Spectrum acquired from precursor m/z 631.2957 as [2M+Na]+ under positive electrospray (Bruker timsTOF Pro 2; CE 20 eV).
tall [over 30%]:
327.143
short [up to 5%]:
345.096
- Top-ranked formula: C15H20N4O3
- Exercise: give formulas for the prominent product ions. 327.143 C15H20N4NaO3+
